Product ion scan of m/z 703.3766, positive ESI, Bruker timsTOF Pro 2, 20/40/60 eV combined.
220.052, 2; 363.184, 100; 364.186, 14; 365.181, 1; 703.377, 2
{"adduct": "[2M+Na]+", "formula": "C16H28N4O2S", "smiles": "CC(C)COC1CCN(C(=O)NCc2nnc(C(C)(C)C)s2)C1", "name": "N-[(5-tert-butyl-1,3,4-thiadiazol-2-yl)methyl]-3-(2-methylpropoxy)pyrrolidine-1-carboxamide"}
